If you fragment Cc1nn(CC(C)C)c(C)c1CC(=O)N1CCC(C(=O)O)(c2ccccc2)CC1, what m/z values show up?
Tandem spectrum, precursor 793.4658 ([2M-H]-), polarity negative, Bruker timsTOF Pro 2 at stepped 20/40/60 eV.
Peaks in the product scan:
# m/z;RelativeIntensity;Ion
191.119;16;C11H15N2O-
352.240;100;C22H30N3O-
396.230;50;C23H30N3O3-
Ion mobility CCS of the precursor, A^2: 282.1
